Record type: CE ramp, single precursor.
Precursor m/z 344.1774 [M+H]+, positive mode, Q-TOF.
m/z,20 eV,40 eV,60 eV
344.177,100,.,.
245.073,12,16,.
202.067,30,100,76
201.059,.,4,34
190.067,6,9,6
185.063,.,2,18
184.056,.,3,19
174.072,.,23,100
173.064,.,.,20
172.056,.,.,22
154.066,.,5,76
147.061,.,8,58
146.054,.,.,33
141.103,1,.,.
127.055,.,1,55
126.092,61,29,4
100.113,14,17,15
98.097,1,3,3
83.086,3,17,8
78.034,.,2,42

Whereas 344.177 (C19H23FN3O2+) is the most intense fragment under gentle conditions, 174.072 (C11H9FN+) prevails under harsh ones.
fragments: 245.073 C13H10FN2O2+; 202.067 C12H9FNO+; 201.059 C12H8FNO+; 185.063 C12H8FN+; 184.056 C12H7FN+; 174.072 C11H9FN+; 173.064 C11H8FN+; 172.056 C11H7FN+
formula: C19H22FN3O2
smiles: CC1CCN(C(=O)NCc2cccnc2Oc2cccc(F)c2)CC1
